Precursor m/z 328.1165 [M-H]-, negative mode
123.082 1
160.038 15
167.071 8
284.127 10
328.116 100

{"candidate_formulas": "C13H23Cl2F2N3 (+0.2 ppm), C16H18F3NO3 (-0.3 ppm), C11H22ClF2N5S (-4.5 ppm); 28 CHNOPSFCl formulas within 5 ppm", "formula": "C16H18F3NO3", "smiles": "O=C(O)CC1(CC(=O)Nc2ccc(C(F)(F)F)cc2)CCCC1", "name": "(1-{2-oxo-2-[4-(trifluoromethyl)anilino]ethyl}cyclopentyl)acetic acid", "instrument": "Orbitrap ID-X", "collision_energy": "NCE 20%"}
